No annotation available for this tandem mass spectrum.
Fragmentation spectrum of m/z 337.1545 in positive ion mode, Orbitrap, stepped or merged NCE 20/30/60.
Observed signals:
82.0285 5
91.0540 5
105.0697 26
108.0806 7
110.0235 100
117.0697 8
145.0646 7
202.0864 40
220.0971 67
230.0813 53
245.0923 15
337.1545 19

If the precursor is [M+H]+, then M = 337.1545 - 1.0073 = 336.1472 Da.
Considering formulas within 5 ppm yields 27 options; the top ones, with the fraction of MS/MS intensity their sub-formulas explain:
C20H20N2O3 -0.5 ppm, 100%
C10H18F2N8O3 +0.7 ppm, 98%
C17H21FN2O4 -3.9 ppm, 100%
Tie-break: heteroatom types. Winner C20H20N2O3 (-0.5 ppm, RDBE 12); runner-up C17H21FN2O4 needs more element kinds.
Working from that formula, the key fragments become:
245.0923 C13H13N2O3+, loss of C7H8
230.0813 C13H12NO3+, loss of C7H9N
202.0864 C12H12NO2+, loss of C8H9NO
110.0235 C5H4NO2+, loss of C15H17NO
105.0697 C8H9+, loss of C12H12N2O3
Structural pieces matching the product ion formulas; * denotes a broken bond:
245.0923 *NC(=O)CN1C(=O)C2C3C=CC(C4CC34)C2C1=O
230.0813 *C(=O)CN1C(=O)C2C3C=CC(C4CC34)C2C1=O
202.0864 *CN1C(=O)C2C3C=CC(C4CC34)C2C1=O
These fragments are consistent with 2-(1,3-dioxooctahydro-4,6-ethenocyclopropa[f]isoindol-2(1H)-yl)-N-(3-methylphenyl)acetamide, C20H20N2O3 (Cc1cccc(NC(=O)CN2C(=O)C3C4C=CC(C5CC45)C3C2=O)c1).
